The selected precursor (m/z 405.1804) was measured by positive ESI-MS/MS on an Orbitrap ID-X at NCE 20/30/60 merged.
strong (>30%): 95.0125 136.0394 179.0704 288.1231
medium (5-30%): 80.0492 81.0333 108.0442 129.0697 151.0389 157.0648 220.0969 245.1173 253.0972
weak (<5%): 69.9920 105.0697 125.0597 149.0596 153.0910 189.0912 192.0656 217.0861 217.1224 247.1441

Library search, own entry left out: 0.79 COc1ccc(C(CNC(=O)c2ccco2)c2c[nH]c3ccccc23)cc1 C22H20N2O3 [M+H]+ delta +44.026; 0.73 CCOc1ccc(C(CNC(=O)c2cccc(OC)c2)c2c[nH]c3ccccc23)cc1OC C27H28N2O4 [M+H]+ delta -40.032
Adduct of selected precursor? [M+H]+
Possible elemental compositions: C15H34FN2O3PS2 (-0.3 ppm), C14H30F2N4O3S2 (+1.0 ppm), C24H24N2O4 (-1.2 ppm), C19H33ClN2OS2 (+2.1 ppm); 63 CHNOPSFCl formulas within 5 ppm
Formula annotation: C24H24N2O4
Give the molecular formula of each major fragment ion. 288.1231 C16H18NO4+; 253.0972 C15H13N2O2+; 136.0394 C7H6NO2+; 108.0442 C6H6NO+; 95.0125 C5H3O2+
Structure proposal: CCOc1ccc(C(CNC(=O)c2ccco2)c2c[nH]c3ccccc23)cc1OC
